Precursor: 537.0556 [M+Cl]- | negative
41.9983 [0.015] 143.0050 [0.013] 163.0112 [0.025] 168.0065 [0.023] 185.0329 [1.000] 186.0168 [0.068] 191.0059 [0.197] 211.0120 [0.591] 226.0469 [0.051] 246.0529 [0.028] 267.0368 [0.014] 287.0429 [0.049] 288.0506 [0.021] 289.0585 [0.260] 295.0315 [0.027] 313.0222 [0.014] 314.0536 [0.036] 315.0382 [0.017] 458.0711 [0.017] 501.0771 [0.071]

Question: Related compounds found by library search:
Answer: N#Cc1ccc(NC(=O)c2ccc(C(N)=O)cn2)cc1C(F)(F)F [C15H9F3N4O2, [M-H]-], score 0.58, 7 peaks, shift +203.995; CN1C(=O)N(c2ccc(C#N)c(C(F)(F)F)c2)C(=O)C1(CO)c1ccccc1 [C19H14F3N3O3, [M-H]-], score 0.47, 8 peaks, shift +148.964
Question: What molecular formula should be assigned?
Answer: C24H12F6N4O2
Question: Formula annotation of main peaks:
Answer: 211.0120 C9H2F3N2O-, 191.0059 C9HF2N2O-, 185.0329 C8H4F3N2-
Question: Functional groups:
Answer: amide; nitrile; benzene ring; trifluoromethyl
Question: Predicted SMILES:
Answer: N#Cc1ccc(NC(=O)c2cccc(C(=O)Nc3ccc(C#N)c(C(F)(F)F)c3)c2)cc1C(F)(F)F
Question: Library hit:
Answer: DJ-V-159
Question: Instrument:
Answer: Orbitrap ID-X
Question: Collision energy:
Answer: NCE 60
